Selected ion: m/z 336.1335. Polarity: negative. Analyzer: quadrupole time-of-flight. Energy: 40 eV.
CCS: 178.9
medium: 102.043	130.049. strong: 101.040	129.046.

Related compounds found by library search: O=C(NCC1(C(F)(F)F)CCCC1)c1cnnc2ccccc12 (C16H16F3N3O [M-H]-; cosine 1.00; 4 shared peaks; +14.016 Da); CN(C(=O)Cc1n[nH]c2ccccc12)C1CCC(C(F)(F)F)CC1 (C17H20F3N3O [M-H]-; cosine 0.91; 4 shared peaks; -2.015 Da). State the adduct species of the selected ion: [M-H]-. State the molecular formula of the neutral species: C17H18F3N3O. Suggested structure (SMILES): O=C(NCC1CCCC(C(F)(F)F)C1)c1cnnc2ccccc12.
